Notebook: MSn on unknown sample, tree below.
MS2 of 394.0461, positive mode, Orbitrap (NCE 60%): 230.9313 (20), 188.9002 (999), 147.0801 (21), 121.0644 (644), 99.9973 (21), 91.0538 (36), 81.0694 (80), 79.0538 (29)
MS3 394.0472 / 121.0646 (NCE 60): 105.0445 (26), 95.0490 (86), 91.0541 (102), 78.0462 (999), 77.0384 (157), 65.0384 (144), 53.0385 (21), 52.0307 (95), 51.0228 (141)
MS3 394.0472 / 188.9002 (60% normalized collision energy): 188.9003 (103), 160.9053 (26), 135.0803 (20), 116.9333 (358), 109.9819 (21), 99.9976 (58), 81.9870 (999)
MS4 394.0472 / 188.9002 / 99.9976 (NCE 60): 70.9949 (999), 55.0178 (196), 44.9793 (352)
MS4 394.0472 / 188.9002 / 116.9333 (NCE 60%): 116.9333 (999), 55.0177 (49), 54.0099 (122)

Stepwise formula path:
C18H21BrNO2S+, minus C10H12BrNOS gives C8H9O+
C18H21BrNO2S+, minus C13H19NO gives C5H2BrOS+
1. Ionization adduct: [M+H]+
2. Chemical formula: C18H20BrNO2S
3. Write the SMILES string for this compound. COc1ccc(C2CCCCN(C(=O)c3cc(Br)cs3)C2)cc1
